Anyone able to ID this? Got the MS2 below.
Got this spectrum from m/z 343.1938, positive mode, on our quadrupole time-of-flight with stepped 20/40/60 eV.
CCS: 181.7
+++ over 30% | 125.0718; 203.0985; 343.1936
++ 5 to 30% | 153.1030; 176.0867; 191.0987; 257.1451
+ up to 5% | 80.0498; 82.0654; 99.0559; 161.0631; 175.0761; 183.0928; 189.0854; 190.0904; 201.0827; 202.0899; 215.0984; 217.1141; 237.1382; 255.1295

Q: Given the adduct [M+H]+, what is the neutral mass? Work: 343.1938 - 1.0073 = 342.1865 Da.
formula_candidates=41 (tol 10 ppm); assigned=C19H23FN4O; error=+2.7 ppm; rdbe=10
Key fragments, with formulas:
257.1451 C16H18FN2+, loss of C3H6N2O
215.0984 C13H12FN2+, loss of C6H12N2O
203.0985 C12H12FN2+, loss of C7H12N2O
191.0987 C11H12FN2+, loss of C8H12N2O
176.0867 C11H11FN+, loss of C8H13N3O
153.1030 C8H13N2O+, loss of C11H11FN2
125.0718 C6H9N2O+, loss of C13H15FN2
Parts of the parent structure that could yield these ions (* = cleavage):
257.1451 *C1CCN(c2c(C)c(C)nc3ccc(F)cc23)CC1
191.0987 *N(*)c1c(C)c(C)nc2ccc(F)cc12
176.0867 *c1c(C)c(C)nc2ccc(F)cc12
153.1030 *CCC(CC*)N1CCNC1=O
The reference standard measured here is 1-[1-(6-fluoro-2,3-dimethylquinolin-4-yl)piperidin-4-yl]imidazolidin-2-one, C19H23FN4O, N1(c2c(C)c(C)nc3ccc(F)cc23)CCC(N2CCNC2=O)CC1.
